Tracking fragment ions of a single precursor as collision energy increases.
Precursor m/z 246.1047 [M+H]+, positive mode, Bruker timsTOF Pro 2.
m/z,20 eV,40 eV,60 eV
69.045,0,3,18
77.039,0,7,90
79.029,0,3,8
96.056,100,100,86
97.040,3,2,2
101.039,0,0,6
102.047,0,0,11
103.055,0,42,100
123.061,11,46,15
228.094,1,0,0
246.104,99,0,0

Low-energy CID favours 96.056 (C4H6N3+), whereas high-energy CID favours 103.055 (C8H7+).
Formula	C13H12FN3O
Smiles	CC(C(=O)Nc1cnccn1)c1ccccc1F
